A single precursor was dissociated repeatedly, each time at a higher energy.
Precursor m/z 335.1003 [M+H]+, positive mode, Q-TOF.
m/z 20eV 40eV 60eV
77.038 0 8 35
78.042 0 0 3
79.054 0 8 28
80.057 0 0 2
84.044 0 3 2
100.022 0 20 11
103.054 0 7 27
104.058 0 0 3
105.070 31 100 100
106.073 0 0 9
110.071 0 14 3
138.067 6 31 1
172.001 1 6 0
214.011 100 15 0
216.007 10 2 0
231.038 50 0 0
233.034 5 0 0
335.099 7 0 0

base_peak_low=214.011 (C7H8N3OS2+); base_peak_high=105.070 (C8H9+)
fragments: 231.038 C7H11N4OS2+, 214.011 C7H8N3OS2+, 105.070 C8H9+, 103.054 C8H7+, 100.022 C4H6NS+, 79.054 C6H7+, 77.038 C6H5+
formula: C15H18N4OS2
smiles: c1ccccc1C(C)NC(=O)CSc1nnc(NC2CC2)s1
